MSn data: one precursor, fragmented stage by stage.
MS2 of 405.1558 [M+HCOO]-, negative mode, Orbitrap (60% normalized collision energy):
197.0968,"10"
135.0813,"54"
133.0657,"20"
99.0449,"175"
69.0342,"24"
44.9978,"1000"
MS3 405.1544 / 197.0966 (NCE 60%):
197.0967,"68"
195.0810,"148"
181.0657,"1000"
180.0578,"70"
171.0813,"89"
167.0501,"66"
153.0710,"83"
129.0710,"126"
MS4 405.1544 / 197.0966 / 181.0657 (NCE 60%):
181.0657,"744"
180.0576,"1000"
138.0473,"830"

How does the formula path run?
C21H25O8-, minus C7H12O7 gives C14H13O-, minus CH4 gives C13H9O-
Formula	C20H24O6
Class	Prenol lipids / Terpene lactones
Smiles	C=C1C(=O)OC2CC(C)=CC(=O)C=C(C)C(OC(=O)C(C)=CC)C(O)C12
